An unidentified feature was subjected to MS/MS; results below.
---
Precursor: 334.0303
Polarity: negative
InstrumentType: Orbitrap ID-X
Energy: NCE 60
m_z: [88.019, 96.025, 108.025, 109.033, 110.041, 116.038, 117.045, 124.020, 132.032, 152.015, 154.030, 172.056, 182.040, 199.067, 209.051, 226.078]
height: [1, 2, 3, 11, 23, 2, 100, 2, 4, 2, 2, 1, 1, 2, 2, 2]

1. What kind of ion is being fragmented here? [M-H]-
2. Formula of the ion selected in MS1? C14H9FN3O4S-
3. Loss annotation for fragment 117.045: C7H4FNO4S
4. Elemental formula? C14H10FN3O4S
5. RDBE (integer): 11
6. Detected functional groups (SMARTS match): carboxylic acid, aniline nitrogen, sulfonamide, benzene ring, pyridine, aryl fluoride
7. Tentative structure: O=C(O)c1cc(F)ccc1NS(=O)(=O)c1c[nH]c2ncccc12
